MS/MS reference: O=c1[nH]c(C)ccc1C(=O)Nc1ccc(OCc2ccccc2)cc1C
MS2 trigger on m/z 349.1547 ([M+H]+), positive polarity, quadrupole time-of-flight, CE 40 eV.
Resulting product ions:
80.0495:4 = C5H6N+; 91.0545:8 = C7H7+; 108.0449:10 = C6H6NO+; 136.0400:100 = C7H6NO2+; 184.1005:3 = C12H12N2+; 211.0868:2 = C13H11N2O+;
212.0946:8 = C13H12N2O+; 240.0899:17 = C14H12N2O2+
Ion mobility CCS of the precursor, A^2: 191.1
